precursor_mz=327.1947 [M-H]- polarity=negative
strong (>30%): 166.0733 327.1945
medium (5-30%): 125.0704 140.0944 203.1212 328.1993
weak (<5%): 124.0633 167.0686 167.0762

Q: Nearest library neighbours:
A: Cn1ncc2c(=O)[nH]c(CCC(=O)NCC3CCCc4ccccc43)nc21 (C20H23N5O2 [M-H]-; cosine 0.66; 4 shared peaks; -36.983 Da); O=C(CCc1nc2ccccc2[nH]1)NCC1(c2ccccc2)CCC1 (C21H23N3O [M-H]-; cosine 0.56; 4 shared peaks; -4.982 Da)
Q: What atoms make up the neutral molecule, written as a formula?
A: C17H24N6O
Q: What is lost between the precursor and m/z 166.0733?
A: C11H15N
Q: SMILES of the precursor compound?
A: CCC1Cc2ccccc2CN1C(=O)NCc1nnc(N(C)C)[nH]1
Q: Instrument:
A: Bruker timsTOF Pro 2
Q: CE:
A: stepped 20/40/60 eV
Q: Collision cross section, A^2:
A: 191.1
